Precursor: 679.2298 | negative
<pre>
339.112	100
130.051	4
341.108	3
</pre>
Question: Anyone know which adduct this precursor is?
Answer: [2M-H]-
Question: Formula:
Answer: C16H21ClN2O4
Question: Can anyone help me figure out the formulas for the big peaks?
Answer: 339.112 C16H20ClN2O4-, 130.051 C5H8NO3-
Question: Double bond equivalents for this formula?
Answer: 7
Question: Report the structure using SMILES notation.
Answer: CC(C)C(NC(=O)N1CCOC(C(=O)O)C1)c1ccc(Cl)cc1
Question: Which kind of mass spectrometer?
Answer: Bruker timsTOF Pro 2
Question: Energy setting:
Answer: 20 eV
Question: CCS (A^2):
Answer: 243.2
